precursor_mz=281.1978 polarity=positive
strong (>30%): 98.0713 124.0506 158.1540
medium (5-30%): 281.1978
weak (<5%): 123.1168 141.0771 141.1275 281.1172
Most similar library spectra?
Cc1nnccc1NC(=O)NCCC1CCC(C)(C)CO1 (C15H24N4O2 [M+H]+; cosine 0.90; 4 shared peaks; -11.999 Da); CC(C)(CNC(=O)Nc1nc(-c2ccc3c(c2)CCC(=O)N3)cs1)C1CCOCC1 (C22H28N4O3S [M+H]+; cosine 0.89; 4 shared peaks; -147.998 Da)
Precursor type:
[M+H]+
Possible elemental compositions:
C11H25FN4O3 (-1.9 ppm), C14H24N4O2 (+2.1 ppm), C13H29ClN2O2 (-4.4 ppm); 4 CHNOPSFCl formulas within 5 ppm
What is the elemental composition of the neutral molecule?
C14H24N4O2
What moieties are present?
alcohol, urea, pyrazole
Structural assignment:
Cn1nccc1NC(=O)NC(C)(CO)C1CCCCC1
Record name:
1-(2-cyclohexyl-1-hydroxypropan-2-yl)-3-(1-methyl-1H-pyrazol-5-yl)urea
Instrument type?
Orbitrap ID-X
Which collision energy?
NCE 15
